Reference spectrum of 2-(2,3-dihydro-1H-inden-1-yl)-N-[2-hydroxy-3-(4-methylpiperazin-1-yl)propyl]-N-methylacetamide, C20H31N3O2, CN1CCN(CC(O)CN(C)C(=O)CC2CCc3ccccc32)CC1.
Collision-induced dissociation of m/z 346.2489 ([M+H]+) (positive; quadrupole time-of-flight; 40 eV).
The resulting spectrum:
Abundant (above 30% of base peak) | 117.0703 [C9H9+]; 139.1237 [C8H15N2+]; 246.1497 [C15H20NO2+]
Less abundant (5-30%) | 70.0652 [C4H8N+]; 88.0757 [C4H10NO+]; 97.0760 [C5H9N2+]; 113.1078 [C6H13N2+]; 130.0868 [C6H12NO2+]; 157.1341 [C8H17N2O+]; 188.1763 [C9H22N3O+]
Low abundance (below 5%) | 82.0651 [C5H8N+]; 86.0602 [C4H8NO+]; 96.0810 [C6H10N+]; 115.0546 [C9H7+]; 127.1234 [C7H15N2+]; 170.1653 [C9H20N3+]
